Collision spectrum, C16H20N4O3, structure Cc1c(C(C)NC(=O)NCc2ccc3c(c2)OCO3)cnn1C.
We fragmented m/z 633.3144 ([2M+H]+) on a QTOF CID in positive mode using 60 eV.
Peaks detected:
strong (>30%): 123.0917 [C7H11N2+]
medium (5-30%): 97.0756 [C5H9N2+] 108.0638 121.0292 [C7H5O2+] 159.0791 166.0980 [C8H12N3O+] 189.1008 [C11H13N2O+]
